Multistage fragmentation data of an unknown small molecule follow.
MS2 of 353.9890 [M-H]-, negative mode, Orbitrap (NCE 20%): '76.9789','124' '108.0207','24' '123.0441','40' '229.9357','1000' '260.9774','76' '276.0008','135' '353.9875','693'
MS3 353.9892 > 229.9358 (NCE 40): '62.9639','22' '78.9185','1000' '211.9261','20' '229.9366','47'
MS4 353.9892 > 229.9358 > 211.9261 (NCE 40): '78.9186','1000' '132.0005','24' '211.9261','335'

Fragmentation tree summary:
C14H14BrNO3P- -(C7H8O2)-> C7H6BrNOP- -(H2O)-> C7H4BrNP-
1. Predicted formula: C14H15BrNO3P
2. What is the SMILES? COc1ccc(OP(C)(=O)Nc2cccc(Br)c2)cc1
3. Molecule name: 4-methoxyphenyl N-(3-bromophenyl)-P-methylphosphonamidoate
